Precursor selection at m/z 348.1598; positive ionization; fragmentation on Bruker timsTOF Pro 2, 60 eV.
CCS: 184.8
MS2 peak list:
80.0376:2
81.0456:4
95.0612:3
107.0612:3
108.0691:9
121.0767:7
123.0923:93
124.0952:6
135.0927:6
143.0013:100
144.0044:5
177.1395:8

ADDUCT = [M+H]+
NEUTRAL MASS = 347.1513
CANDIDATE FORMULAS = C20H23F2NS (+1.7 ppm), C17H22ClN5O (+3.6 ppm), C15H26NO6P (+7.9 ppm); 57 CHNOPSFCl formulas within 10 ppm
FORMULA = C17H22ClN5O
FRAGMENTS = 177.1395 C11H17N2+, 143.0013 C5H4ClN2O+, 123.0923 C7H11N2+, 121.0767 C7H9N2+, 108.0691 C6H8N2+, 81.0456 C4H5N2+
GROUPS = amide, imidazole, pyrazole, aryl chloride
SMILES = Cn1cc(Cl)c(C(=O)N2CC(C)(C)C2c2nccn2CC2CC2)n1
NAME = 4-chloro-3-{2-[1-(cyclopropylmethyl)-1H-imidazol-2-yl]-3,3-dimethylazetidine-1-carbonyl}-1-methyl-1H-pyrazole
